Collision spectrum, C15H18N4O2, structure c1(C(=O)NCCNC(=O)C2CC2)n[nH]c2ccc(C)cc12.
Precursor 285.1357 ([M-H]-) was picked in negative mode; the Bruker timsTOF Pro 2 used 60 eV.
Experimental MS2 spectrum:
84.044 ... 3
102.034 ... 3
104.049 ... 4
116.039 ... 5
130.053 ... 80
131.061 ... 100
156.057 ... 9
CCS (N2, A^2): 184.0
